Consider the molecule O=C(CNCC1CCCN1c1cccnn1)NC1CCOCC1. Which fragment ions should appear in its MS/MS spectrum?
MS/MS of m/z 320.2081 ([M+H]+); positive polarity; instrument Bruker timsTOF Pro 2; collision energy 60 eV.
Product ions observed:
m/z: 79.030; Int: 0.031
m/z: 80.050; Int: 0.027
m/z: 81.045; Int: 0.051
m/z: 82.066; Int: 0.026
m/z: 93.045; Int: 0.050
m/z: 94.052; Int: 0.026
m/z: 96.056; Int: 0.063
m/z: 107.061; Int: 0.068
m/z: 108.056; Int: 0.221
m/z: 120.056; Int: 0.623
m/z: 132.056; Int: 0.025
m/z: 133.064; Int: 0.078
m/z: 134.072; Int: 0.306
m/z: 148.088; Int: 0.022
m/z: 160.088; Int: 0.027
m/z: 162.103; Int: 1.000
CCS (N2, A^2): 180.5
